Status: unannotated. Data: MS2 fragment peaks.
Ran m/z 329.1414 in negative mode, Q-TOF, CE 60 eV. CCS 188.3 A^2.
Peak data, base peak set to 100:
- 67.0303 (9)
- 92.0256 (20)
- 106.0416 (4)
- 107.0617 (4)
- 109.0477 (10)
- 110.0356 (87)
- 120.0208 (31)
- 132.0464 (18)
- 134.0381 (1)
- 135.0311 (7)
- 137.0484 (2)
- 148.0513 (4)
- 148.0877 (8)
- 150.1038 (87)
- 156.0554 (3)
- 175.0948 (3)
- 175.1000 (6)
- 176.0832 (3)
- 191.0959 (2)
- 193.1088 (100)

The [M-H]- assignment implies a neutral mass of 329.1414 + 1.0073 = 330.1487 Da.
formula_candidates=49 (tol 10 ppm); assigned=C17H19FN4O2; error=-1.6 ppm; rdbe=10
Major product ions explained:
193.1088 C9H13N4O-, loss of C8H5FO
150.1038 C8H12N3-, loss of C9H6FNO2
148.0877 C8H10N3-, loss of C9H8FNO2
135.0311 C5H3N4O-, loss of C12H15FO
120.0208 C5H2N3O-, loss of C12H16FNO
110.0356 C4H4N3O-, loss of C13H14FNO
109.0477 C7H6F-, loss of C10H12N4O2
92.0256 C4H2N3-, loss of C13H16FNO2
67.0303 C3H3N2-, loss of C14H15FN2O2
Suggested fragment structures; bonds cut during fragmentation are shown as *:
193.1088 *N1CCCCC1c1[nH]ncc1C(N)=O
150.1038 *c1cn[nH]c1C1CCCCN1*
148.0877 *c1cn[nH]c1C1CCCCN1*
120.0208 *C(*)c1[nH]ncc1C(N)=O
All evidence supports C17H19FN4O2 with the connectivity NC(=O)c1cn[nH]c1C1CCCCN1C(=O)Cc1ccccc1F.
